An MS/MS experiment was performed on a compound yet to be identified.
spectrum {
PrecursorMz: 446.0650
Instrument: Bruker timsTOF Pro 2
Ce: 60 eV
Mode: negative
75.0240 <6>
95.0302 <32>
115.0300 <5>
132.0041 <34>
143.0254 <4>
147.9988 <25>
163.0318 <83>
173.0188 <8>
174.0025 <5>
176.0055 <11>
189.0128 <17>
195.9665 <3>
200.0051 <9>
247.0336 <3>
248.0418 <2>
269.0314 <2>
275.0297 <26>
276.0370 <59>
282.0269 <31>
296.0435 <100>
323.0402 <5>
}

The [M-H]- assignment implies a neutral mass of 446.0650 + 1.0073 = 447.0723 Da.
Accurate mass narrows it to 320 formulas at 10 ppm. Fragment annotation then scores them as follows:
C20H18FN3O4S2 0.0 ppm, 100%
C14H17F4N3O7S -0.1 ppm, 100%
C17H14ClF4N5O3 +0.3 ppm, 100%
C18H12F3N7O2S -0.6 ppm, 100%
C16H15F2N3O10 -0.6 ppm, 100%
NOTE: C20H18FN3O4S2 and C16H15F2N3O10 tie on coverage -> reporting C20H18FN3O4S2 (0.0 ppm, RDBE 13)
The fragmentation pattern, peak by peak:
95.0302 C6H4F-, loss of C14H13N3O4S2
75.0240 C6H3-, loss of C14H14FN3O4S2
The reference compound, O=C(Nc1nc(-c2ccc(S(=O)(=O)N3CCOCC3)cc2)cs1)c1ccccc1F, has the formula C20H18FN3O4S2.
